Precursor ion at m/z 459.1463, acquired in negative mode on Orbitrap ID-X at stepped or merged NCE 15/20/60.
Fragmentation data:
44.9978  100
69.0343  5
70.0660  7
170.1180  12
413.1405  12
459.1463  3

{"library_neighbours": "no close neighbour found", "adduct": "[M+HCOO]-", "formula": "C20H28Cl2N2O3", "neutral_losses": "CH2O2 (formic acid from the adduct) to 413.1405", "smiles": "CC(C)(CNC(=O)N1CCOC2(CCOCC2)CC1)c1ccc(Cl)c(Cl)c1"}
